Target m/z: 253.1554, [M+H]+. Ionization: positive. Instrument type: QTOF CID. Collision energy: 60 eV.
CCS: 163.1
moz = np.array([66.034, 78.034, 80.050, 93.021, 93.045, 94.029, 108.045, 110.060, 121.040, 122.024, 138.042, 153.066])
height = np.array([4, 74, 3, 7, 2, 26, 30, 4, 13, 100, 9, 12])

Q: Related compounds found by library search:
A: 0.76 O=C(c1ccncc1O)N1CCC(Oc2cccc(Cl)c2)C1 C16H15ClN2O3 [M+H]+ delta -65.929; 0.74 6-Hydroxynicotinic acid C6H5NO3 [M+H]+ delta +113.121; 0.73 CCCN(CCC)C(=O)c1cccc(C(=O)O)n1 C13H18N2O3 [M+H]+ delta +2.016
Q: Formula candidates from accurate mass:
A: C13H20N2O3 (+2.9 ppm), C12H25ClO3 (-4.4 ppm), C11H17FN6 (-6.9 ppm); 10 CHNOPSFCl formulas within 10 ppm
Q: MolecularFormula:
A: C13H20N2O3
Q: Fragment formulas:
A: 122.024 C6H4NO2+, 108.045 C6H6NO+, 78.034 C5H4N+
Q: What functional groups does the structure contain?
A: amide; alcohol; methoxy; pyridine
Q: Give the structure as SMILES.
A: c1(C(=O)NC(C)(CO)C(C)C)ccc(OC)nc1
Q: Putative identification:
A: N-(1-hydroxy-2,3-dimethylbutan-2-yl)-6-methoxypyridine-3-carboxamide
